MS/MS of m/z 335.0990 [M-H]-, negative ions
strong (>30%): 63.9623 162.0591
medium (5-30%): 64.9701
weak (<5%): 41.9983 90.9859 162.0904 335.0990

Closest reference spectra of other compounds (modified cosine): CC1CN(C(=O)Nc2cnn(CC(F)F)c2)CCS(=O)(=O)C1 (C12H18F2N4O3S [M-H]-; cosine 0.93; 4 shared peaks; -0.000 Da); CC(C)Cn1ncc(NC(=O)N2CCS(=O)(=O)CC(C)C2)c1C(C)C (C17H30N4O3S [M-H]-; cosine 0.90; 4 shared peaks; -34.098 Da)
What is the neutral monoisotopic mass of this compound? 336.1068
Formula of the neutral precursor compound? C12H18F2N4O3S
Exercise: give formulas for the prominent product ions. 162.0591 C6H12NO2S-, 64.9701 HO2S-, 63.9623 O2S-
Proposed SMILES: FC(F)Cn1cc(NC(=O)N2CCC(C)S(=O)(=O)CC2)cn1
Instrument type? Orbitrap ID-X, MSn scans merged into one pseudo-MS2
Which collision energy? NCE 15/20/30/40/60 merged
